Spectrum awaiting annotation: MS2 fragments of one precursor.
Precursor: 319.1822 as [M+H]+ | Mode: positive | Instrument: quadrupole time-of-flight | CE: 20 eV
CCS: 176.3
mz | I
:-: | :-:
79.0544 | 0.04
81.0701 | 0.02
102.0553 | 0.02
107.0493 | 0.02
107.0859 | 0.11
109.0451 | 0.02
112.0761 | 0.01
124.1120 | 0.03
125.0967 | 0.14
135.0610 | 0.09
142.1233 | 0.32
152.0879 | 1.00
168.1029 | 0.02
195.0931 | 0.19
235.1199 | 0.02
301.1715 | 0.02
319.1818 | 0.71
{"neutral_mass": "318.1744", "precursor_ion": "C18H24FN2O2+", "fragments": "195.0931 C10H12FN2O+; 152.0879 C9H11FN+; 142.1233 C8H16NO+; 125.0967 C8H13O+; 107.0859 C8H11+", "formula": "C18H23FN2O2", "rdbe": "8", "groups": "urea, benzene ring, aryl fluoride", "smiles": "O=C(NC1CC1c1cccc(F)c1)NC1CCCC2OCCC12", "name": "3-[2-(3-fluorophenyl)cyclopropyl]-1-(octahydro-1-benzofuran-4-yl)urea"}
